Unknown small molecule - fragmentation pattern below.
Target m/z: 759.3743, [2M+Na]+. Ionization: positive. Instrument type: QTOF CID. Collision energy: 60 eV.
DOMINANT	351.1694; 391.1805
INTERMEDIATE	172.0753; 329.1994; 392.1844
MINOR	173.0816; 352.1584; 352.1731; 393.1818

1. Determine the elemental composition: C19H26F2N2O3
2. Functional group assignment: amide, methoxy, aniline nitrogen, benzene ring, pyrrolidine
3. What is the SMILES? COC1(C(=O)NC2CCN(c3ccccc3OC(F)F)C2)CCCCC1
4. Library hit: N-{1-[2-(difluoromethoxy)phenyl]pyrrolidin-3-yl}-1-methoxycyclohexane-1-carboxamide
